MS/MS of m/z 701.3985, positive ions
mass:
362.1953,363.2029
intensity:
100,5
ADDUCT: [2M+Na]+
FORMULA: C19H25N5O
FRAGMENTS: 362.1953 C19H25N5NaO+
INSTRUMENT: Bruker timsTOF Pro 2
COLLISION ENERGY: 40 eV
CCS: 266.8
